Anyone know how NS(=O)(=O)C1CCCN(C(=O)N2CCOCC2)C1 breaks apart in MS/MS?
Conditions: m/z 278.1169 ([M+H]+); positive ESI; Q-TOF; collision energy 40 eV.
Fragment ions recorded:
s (>30%): 70.029 [C3H4NO+],84.081 [C5H10N+],114.055 [C5H8NO2+]
w (<5%): 110.062 [C6H8NO+]
CCS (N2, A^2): 157.7
